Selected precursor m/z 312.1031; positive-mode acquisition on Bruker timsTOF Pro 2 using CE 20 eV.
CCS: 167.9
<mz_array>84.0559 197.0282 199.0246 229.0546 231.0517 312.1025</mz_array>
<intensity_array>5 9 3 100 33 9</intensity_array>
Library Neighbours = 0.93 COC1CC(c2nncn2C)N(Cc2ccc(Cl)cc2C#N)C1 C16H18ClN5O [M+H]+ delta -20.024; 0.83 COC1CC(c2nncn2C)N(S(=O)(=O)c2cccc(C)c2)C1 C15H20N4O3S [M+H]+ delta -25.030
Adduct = [M+H]+
Neutral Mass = 311.0949
Formula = C13H15ClFN5O
Fragments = 229.0546 C10H11ClFN2O+; 197.0282 C9H7ClFN2+; 84.0559 C3H6N3+
Smiles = COC1CC(c2nncn2C)N(c2ncc(Cl)cc2F)C1
